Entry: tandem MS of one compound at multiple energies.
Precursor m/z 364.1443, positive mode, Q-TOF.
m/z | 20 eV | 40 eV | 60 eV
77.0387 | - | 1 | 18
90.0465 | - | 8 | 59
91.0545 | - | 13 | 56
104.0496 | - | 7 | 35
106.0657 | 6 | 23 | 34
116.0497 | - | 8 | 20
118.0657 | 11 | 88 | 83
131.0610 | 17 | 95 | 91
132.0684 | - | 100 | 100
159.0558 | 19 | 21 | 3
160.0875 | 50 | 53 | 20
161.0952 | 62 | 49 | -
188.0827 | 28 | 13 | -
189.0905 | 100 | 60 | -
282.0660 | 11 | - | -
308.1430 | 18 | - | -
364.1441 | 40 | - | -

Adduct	[M+H]+
Formula	C16H21N5O3S
Smiles	O=C(Cn1cnnn1)Nc1cccc(CS(=O)(=O)C2CCCCC2)c1
